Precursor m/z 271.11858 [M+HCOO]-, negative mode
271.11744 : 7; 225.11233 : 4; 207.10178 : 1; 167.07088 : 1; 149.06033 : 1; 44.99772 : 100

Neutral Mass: 226.1205
Formula: C12H18O4
Fragments: 225.11233 C12H17O4-
Rdbe: 4
Class: Carbonyl compounds
Smiles: C1=C(C=CC(C)(C)O)C(O)CC(C)(O)C1=O
Name: acremine A
Main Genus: Acremonium
Instrument: Orbitrap ID-X
Collision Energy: NCE 15
